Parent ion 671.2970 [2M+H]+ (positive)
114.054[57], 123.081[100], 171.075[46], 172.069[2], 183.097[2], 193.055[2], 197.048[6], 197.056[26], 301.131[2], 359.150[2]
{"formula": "C14H20F3N3O3", "fragments": "171.075 C5H10F3N2O+; 114.054 C5H8NO2+", "groups": "amide; urea; furan; trifluoromethyl", "smiles": "Cc1cc(C(C)NC(=O)NCC(=O)N(C)CC(F)(F)F)c(C)o1", "instrument": "Bruker timsTOF Pro 2", "collision_energy": "60 eV", "ccs": "246.4"}
